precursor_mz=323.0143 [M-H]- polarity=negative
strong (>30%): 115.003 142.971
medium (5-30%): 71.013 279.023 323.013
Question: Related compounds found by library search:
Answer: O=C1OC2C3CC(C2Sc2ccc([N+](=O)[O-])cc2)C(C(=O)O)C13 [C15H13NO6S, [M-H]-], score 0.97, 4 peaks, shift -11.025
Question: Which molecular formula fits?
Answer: C15H13ClO4S
Question: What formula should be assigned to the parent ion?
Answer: C15H12ClO4S-
Question: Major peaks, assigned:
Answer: 279.023 C14H12ClO2S-, 142.971 C6H4ClS-, 71.013 C3H3O2-
Question: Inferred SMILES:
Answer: O=C1OC2C3CC(C2Sc2ccc(Cl)cc2)C(C(=O)O)C13
Question: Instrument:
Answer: Orbitrap ID-X
Question: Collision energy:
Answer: NCE 20
